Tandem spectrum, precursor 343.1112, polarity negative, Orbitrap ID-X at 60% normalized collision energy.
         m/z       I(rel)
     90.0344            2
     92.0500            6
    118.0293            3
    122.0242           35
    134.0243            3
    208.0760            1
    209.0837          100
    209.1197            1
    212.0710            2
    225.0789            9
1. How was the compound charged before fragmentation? [M-H]-
2. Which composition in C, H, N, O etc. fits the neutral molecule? C18H20N2O3S
3. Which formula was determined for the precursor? C18H19N2O3S-
4. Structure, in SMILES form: c1c(C)cccc1C(=O)Nc1ccc(S(=O)(=O)N2CCCC2)cc1
